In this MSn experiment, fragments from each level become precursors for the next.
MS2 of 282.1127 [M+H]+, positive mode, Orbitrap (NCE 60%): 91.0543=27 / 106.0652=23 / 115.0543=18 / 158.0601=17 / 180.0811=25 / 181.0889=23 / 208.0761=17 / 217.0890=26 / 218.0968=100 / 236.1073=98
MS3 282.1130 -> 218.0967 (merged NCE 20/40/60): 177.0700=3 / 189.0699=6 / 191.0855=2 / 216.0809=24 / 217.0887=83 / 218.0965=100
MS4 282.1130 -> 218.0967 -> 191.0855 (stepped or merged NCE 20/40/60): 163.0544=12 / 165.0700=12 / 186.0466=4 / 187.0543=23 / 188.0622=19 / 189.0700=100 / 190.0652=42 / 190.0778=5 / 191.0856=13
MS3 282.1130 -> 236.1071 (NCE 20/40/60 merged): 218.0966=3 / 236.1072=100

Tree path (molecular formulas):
C17H16NO3+ -(CH4O3)-> C16H12N+ -(CHN)-> C15H11+
C17H16NO3+ -(CH2O2)-> C16H14NO+
Q: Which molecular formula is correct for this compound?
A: C17H15NO3
Q: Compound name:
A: indoprofen
Q: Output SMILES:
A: CC(C(=O)O)c1ccc(N2Cc3ccccc3C2=O)cc1
